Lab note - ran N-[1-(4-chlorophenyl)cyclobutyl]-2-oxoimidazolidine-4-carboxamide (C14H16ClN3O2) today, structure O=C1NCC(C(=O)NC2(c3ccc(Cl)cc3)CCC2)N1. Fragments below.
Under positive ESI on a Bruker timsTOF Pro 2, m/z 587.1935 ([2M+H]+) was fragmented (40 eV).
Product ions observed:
<ms2>
  <Peak Mz="85.0393" height="13" annotation="C3H5N2O+"/>
  <Peak Mz="101.0347" height="5" annotation="C3H5N2O2+"/>
  <Peak Mz="129.0687" height="2" annotation="C10H9+"/>
  <Peak Mz="130.0617" height="85" annotation="C4H8N3O2+"/>
  <Peak Mz="137.0153" height="8" annotation="C8H6Cl+"/>
  <Peak Mz="165.0471" height="100" annotation="C10H10Cl+"/>
</ms2>
